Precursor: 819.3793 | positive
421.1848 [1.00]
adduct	[2M+Na]+
formula	C21H26N4O4
precursor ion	C42H52N8NaO8+
rdbe	11
instrument	Bruker timsTOF Pro 2
collision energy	60 eV
ccs	277.4
